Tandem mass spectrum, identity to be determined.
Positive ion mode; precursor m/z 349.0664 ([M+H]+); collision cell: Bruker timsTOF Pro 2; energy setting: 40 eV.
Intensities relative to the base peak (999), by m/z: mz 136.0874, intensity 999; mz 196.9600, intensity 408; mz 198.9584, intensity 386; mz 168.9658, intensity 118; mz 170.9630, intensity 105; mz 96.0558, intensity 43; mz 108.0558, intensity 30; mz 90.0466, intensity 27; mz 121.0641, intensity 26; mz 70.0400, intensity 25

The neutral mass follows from [M+H]+ as 349.0664 - 1.0073 = 348.0591 Da.
The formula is C15H17BrN4O (+1.6 ppm, RDBE 9).
Peak-by-peak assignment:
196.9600 C8H6BrO+, loss of C7H12N4
168.9658 C7H6Br+, loss of C8H12N4O
136.0874 C7H10N3+, loss of C8H8BrNO
96.0558 C4H6N3+, loss of C11H12BrNO
Q: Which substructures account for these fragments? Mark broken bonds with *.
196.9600 *C(=O)c1ccc(C)c(Br)c1
168.9658 *c1ccc(C)c(Br)c1
136.0874 *CCc1nncn1C1CC1
96.0558 *CCc1nncn1*
Record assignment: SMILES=Cc1ccc(C(=O)NCCc2nncn2C2CC2)cc1Br; formula=C15H17BrN4O
